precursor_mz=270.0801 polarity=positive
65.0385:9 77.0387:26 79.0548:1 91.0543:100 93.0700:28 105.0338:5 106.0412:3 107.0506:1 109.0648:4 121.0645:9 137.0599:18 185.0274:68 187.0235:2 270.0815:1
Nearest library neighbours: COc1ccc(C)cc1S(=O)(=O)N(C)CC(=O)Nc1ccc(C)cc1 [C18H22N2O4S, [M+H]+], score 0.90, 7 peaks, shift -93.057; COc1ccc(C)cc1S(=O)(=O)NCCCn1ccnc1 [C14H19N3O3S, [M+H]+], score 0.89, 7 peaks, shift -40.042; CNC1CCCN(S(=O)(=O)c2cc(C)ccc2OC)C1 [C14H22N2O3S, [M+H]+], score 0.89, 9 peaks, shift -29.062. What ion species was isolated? [M+H-H2O]+. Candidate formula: C12H17NO5S. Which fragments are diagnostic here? 77.0387 = phenyl. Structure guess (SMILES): COc1ccc(C)cc1S(=O)(=O)NCCCC(=O)O. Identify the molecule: 4-(2-methoxy-5-methylbenzenesulfonamido)butanoic acid. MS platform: Bruker timsTOF Pro 2. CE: 20/40/60 eV combined. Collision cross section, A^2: 154.7.
